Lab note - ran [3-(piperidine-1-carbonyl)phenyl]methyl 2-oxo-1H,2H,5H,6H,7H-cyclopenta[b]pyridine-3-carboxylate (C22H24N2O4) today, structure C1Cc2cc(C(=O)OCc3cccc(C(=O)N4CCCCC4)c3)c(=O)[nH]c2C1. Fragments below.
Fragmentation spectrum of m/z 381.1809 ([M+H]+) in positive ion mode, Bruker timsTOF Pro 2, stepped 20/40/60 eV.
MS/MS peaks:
m/z: 119.050 intensity: 1000 assignment: C8H7O+; m/z: 91.055 intensity: 432 assignment: C7H7+; m/z: 202.123 intensity: 382 assignment: C13H16NO+; m/z: 381.182 intensity: 350 assignment: C22H25N2O4+; m/z: 363.171 intensity: 311 assignment: C22H23N2O3+; m/z: 162.056 intensity: 295 assignment: C9H8NO2+; m/z: 220.134 intensity: 119 assignment: C13H18NO2+; m/z: 252.103 intensity: 44 assignment: C16H14NO2+; m/z: 337.191 intensity: 36 assignment: C21H25N2O2+; m/z: 280.097 intensity: 20 assignment: C17H14NO3+
